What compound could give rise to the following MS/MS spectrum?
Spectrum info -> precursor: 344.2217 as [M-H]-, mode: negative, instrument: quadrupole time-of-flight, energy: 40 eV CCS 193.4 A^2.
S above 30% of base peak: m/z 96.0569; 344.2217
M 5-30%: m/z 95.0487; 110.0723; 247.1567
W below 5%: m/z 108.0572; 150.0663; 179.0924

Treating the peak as [M-H]- leaves a neutral of 344.2217 + 1.0073 = 345.2290 Da.
formula_candidates=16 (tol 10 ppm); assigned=C17H27N7O; error=+3.7 ppm; rdbe=8
Product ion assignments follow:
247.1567 C13H19N4O-, loss of C4H7N3
179.0924 C8H11N4O-, loss of C9H15N3
150.0663 C7H8N3O-, loss of C10H18N4
110.0723 C5H8N3-, loss of C12H18N4O
96.0569 C4H6N3-, loss of C13H20N4O
95.0487 C6H7O-, loss of C11H19N7
Give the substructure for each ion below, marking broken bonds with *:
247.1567 *CC1CCCN(CC(=O)Nc2cc(C)nn2C)C1
150.0663 *CC(=O)Nc1cc(C)nn1C
96.0569 *n1nc(C)nc1C
Confirmed: C1C(Cn2nc(C)nc2C)CCCN1CC(=O)Nc1cc(C)nn1C (C17H27N7O).
